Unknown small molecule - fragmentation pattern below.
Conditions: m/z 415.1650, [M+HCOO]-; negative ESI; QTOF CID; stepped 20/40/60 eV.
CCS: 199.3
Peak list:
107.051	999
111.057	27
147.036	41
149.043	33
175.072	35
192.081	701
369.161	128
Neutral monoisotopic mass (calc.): 370.1675. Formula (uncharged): C16H26N4O4S. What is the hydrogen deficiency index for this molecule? 6. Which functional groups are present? sulfonamide, urea, benzene ring, piperazine. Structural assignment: Cc1cccc(OCCNC(=O)N2CCN(S(=O)(=O)N(C)C)CC2)c1.
